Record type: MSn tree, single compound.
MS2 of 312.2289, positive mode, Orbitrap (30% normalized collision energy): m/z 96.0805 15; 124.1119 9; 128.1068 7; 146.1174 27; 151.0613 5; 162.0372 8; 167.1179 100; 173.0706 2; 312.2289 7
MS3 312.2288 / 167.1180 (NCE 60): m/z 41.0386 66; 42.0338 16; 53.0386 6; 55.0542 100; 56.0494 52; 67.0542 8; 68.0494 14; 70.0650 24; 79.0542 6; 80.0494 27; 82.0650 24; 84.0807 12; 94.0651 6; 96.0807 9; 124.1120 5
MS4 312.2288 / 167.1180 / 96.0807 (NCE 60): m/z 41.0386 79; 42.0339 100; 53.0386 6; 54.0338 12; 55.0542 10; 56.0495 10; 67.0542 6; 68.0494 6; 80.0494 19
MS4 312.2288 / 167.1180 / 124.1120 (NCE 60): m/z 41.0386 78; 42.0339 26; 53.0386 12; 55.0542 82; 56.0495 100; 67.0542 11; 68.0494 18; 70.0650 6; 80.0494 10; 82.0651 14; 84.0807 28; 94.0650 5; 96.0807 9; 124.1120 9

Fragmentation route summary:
C16H30N3O3+, minus C7H15NO2 gives C9H15N2O+, minus C3H5NO gives C6H10N+
C16H30N3O3+, minus C7H15NO2 gives C9H15N2O+, minus CHNO gives C8H14N+
1. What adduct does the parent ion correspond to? [M+H]+
2. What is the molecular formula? C16H29N3O3
3. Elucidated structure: COCC1(O)CCN(C(=O)NC2CCN(C3CC3)CC2)CC1
